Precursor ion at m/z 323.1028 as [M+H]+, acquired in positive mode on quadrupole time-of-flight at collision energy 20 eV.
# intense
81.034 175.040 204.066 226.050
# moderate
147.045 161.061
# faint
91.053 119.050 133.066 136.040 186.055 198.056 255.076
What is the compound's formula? C18H14N2O4. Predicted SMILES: N#Cc1cccc(OCc2ccoc2C(=O)NCc2ccco2)c1. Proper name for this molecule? 3-[(3-cyanophenoxy)methyl]-N-[(furan-2-yl)methyl]furan-2-carboxamide.
